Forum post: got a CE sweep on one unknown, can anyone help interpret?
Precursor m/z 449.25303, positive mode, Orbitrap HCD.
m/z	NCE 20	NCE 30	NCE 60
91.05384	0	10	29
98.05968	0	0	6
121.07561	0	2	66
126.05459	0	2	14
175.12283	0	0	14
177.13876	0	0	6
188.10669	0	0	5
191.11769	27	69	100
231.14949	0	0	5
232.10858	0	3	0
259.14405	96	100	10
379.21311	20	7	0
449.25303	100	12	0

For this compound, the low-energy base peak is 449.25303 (C26H33N4O3+) and the high-energy base peak is 191.11769 (C11H15N2O+).
adduct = [M+H]+
fragments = 379.21311 C22H27N4O2+; 259.14405 C15H19N2O2+; 191.11769 C11H15N2O+; 175.12283 C11H15N2+; 126.05459 C6H8NO2+; 121.07561 C7H9N2+; 91.05384 C7H7+
formula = C26H32N4O3
name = 2-METHYL-N-(3-{4-[4-(3-METHYLPHENYL)PIPERAZINE-1-CARBONYL]-2-OXOPYRROLIDIN-1-YL}PHENYL)PROPANAMIDE
smiles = c1cc(NC(=O)C(C)C)cc(N2CC(C(=O)N3CCN(c4cccc(C)c4)CC3)CC2=O)c1
